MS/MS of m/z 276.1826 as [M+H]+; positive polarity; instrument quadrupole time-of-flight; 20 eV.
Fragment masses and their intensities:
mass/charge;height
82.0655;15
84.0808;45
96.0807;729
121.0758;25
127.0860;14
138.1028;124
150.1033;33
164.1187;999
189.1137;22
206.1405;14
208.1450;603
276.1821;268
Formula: C14H21N5O
Groups: tertiary amine, pyrrolidine, pyrazole
Smiles: C(C)(C)c1nc(CN2CCCC2Cn2cccn2)no1
